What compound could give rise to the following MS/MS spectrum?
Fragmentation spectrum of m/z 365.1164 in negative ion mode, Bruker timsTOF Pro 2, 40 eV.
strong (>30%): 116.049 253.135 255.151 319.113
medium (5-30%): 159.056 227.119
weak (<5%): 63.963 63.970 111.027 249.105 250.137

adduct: [M+HCOO]-
fragments: 319.113 C16H19N2O3S-; 255.151 C16H19N2O-; 253.135 C16H17N2O-; 159.056 C9H7N2O-; 116.049 C8H6N-
formula: C16H20N2O3S
smiles: O=C(NCCC1CCS(=O)(=O)CC1)c1cc2ccccc2[nH]1
